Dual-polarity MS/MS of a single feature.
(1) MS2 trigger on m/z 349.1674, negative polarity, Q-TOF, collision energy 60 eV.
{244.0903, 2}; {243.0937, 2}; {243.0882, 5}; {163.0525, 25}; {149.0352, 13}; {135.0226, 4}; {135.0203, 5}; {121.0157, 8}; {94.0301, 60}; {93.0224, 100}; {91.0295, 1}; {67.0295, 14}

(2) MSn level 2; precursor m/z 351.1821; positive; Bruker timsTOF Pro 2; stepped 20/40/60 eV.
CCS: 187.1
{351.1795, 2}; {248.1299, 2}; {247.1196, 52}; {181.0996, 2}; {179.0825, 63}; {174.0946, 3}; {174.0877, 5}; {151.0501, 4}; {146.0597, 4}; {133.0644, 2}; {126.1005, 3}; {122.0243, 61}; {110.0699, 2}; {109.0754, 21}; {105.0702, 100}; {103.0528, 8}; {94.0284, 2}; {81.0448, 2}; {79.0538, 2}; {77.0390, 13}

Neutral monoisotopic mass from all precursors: 350.1747 from 349.1674 as [M-H]-, 350.1748 from 351.1821 as [M+H]+.
1. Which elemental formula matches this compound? C20H22N4O2
2. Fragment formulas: from the [M-H]- precursor, 163.0525 C8H7N2O2-; 149.0352 C7H5N2O2-; 135.0203 C6H3N2O2-; 94.0301 C5H4NO-; 67.0295 C3H3N2-
3. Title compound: 6-(1-phenylethoxy)-N-[3-(1H-pyrazol-1-yl)propyl]pyridine-3-carboxamide
4. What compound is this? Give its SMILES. CC(Oc1ccc(C(=O)NCCCn2cccn2)cn1)c1ccccc1
